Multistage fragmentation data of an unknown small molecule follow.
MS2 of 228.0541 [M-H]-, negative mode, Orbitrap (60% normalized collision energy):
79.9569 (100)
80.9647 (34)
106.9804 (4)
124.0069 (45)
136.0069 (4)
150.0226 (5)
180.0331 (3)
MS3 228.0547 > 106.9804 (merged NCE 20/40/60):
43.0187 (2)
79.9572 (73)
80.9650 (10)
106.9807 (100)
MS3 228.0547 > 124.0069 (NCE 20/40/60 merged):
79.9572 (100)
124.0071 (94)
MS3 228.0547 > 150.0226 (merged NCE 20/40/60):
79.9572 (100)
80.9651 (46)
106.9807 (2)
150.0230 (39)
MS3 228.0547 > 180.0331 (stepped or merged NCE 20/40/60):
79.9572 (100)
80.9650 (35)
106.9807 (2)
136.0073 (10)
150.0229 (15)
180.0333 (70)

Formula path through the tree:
C6H14NO6S- -(C4H11NO3)-> C2H3O3S-
C6H14NO6S- -(C4H8O3)-> C2H6NO3S-
C6H14NO6S- -(C2H6O3)-> C4H8NO3S-
C6H14NO6S- -(CH4O2)-> C5H10NO4S-
- Best-fit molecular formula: C6H15NO6S
- Compound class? Organosulfonic acids and derivatives
- Putative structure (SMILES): OCC(CO)(CO)NCCS(=O)(=O)O
- Putative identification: TES
